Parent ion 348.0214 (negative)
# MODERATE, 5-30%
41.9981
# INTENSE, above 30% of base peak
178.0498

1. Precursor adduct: [M-H]-
2. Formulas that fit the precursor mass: C15H12ClN3O3S (-0.3 ppm), C12H7N5O8 (-2.3 ppm), C10H7ClF3N7O2 (-4.3 ppm), C10H6F3N5O6 (+4.8 ppm); 59 CHNOPSFCl formulas within 5 ppm
3. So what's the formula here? C15H12ClN3O3S
4. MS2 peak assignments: 41.9981 CNO-
5. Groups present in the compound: amide; benzene ring; pyridine; aryl chloride
6. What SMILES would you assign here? O=C(NC(=S)Nc1ccc(Cl)cn1)c1ccc2c(c1)OCCO2
7. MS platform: Orbitrap ID-X
8. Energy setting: NCE 30
